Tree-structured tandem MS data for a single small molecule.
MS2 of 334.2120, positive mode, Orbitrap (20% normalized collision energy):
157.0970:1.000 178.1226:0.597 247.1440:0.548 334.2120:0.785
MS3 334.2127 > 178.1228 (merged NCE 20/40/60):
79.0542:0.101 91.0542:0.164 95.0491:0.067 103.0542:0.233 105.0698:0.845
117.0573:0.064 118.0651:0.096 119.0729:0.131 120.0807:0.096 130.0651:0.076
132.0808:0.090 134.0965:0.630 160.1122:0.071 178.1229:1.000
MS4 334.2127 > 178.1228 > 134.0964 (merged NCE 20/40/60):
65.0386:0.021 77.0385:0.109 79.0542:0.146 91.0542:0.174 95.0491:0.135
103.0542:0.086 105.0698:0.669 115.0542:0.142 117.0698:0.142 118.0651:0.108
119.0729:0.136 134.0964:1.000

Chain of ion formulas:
C18H28N3O3+ -(C7H12N2O2)-> C11H16NO+ -(C2H4O)-> C9H12N+
{"adduct": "[M+H]+", "formula": "C18H27N3O3", "smiles": "O=C(NCCN1CCOCC1)N1CCCOC(c2ccccc2)C1"}
